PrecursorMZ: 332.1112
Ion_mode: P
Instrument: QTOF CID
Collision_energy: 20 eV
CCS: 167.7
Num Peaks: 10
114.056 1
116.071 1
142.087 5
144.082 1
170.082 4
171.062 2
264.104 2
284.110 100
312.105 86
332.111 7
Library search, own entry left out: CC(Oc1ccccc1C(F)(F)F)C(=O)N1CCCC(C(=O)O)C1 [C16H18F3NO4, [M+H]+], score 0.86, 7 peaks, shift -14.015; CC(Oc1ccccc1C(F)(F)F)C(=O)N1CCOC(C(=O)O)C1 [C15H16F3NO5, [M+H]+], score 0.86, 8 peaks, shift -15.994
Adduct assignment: [M+H]+
What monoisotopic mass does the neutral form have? 331.1031
What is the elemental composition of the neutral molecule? C15H16F3NO4
Annotate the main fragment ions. 312.105 C15H16F2NO4+, 284.110 C14H16F2NO3+, 170.082 C8H12NO3+, 142.087 C7H12NO2+
Structure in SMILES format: CC(Oc1ccccc1C(F)(F)F)C(=O)N1CCC(C(=O)O)C1
